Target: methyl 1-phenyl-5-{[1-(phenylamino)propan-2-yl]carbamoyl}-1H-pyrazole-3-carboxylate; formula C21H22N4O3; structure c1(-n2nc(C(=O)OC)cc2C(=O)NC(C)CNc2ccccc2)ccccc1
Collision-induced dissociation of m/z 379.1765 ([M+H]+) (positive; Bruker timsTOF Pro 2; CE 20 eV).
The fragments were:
-----
286.1189 ... 1.00 C15H16N3O3+
379.1769 ... 0.16 C21H23N4O3+
362.1496 ... 0.07 C21H20N3O3+
347.1508 ... 0.06 C20H19N4O2+
134.0969 ... 0.02 C9H12N+
-----
CCS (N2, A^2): 198.8
